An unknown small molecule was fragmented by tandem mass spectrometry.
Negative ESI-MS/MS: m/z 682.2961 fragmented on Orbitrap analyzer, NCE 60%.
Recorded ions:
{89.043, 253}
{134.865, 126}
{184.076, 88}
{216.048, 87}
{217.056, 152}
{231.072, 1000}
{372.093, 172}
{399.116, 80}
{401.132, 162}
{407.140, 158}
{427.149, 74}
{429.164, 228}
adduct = [M+HCOO]-
formula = C38H43N3O4S
groups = carboxylic acid, thioether, benzene ring, pyridine, indole
smiles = CCOc1ccc(-c2ccc(Cn3c(CC(C)(C)C(=O)O)c(SC(C)(C)C)c4cc(OCc5ccc(C)cn5)ccc43)cc2)cn1
name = Fiboflapon
